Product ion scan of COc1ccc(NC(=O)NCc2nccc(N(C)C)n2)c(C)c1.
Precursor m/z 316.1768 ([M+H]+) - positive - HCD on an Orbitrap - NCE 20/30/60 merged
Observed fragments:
MAJOR, > 30 %: 153.1134 [C7H13N4+], 179.0928 [C8H11N4O+]. MODERATE, 5–30 %: 136.0867 [C7H10N3+], 124.0867 [C6H10N3+], 316.1763 [C16H22N5O2+], 44.0494 [C2H6N+], 122.0711 [C6H8N3+], 123.0789 [C6H9N3+], 70.0649. MINOR, ≤ 5 %: 93.0444 [C5H5N2+], 151.0864 [C8H11N2O+], 121.0758 [C7H9N2+], 154.0973, 82.0649, 95.0602 [C5H7N2+].
